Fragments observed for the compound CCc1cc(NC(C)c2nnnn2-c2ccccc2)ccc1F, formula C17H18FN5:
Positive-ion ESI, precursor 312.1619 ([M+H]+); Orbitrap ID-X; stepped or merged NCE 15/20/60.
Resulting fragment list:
{166.1025, 100} <C10H13FN+>
{151.0791, 7} <C9H10FN+>
{147.0664, 2} <C7H7N4+>
{138.0713, 10} <C8H9FN+>
{137.0634, 20} <C8H8FN+>
{136.0556, 12} <C8H7FN+>
{109.0447, 3} <C7H6F+>
